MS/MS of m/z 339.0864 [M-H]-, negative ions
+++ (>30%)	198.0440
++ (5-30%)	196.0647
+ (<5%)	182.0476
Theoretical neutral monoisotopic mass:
340.0938
Which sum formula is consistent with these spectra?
C14H17ClN4O4
Identify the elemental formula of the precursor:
C14H16ClN4O4-
Formula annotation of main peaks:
198.0440 C8H9ClN3O-, 182.0476 C8H9ClN3-
Structure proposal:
O=C(O)C1COCCN1C(=O)c1nc(N2CCCC2)ncc1Cl
Which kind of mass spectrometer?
Bruker timsTOF Pro 2
CE:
40 eV
CCS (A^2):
177.1
